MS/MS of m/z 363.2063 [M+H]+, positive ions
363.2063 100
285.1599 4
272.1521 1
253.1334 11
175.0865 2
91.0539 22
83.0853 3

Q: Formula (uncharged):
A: C23H26N2O2
Q: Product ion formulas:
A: 285.1599 C17H21N2O2+; 253.1334 C16H17N2O+; 91.0539 C7H7+
Q: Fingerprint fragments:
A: 91.0539 = benzyl/tropylium
Q: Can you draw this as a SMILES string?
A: O=C(Nc1ccc2c(c1)CCC(=O)N2Cc1ccccc1)C1CCCCC1
Q: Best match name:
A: N-(1-benzyl-2-oxo-1,2,3,4-tetrahydroquinolin-6-yl)cyclohexanecarboxamide
Q: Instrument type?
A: Orbitrap ID-X
Q: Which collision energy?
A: NCE 20
